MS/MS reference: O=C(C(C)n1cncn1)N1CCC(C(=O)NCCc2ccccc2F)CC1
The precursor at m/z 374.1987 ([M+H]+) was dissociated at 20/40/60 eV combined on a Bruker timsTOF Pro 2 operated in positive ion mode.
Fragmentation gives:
STRONG [30-100%]: 82.065 [C5H8N+]	374.199 [C19H25FN5O2+]. MEDIUM [5-30%]: 84.081 [C5H10N+]	112.076 [C6H10NO+]	123.061 [C8H8F+]	138.092 [C8H12NO+]	305.166 [C17H22FN2O2+].
Ion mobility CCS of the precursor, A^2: 181.5
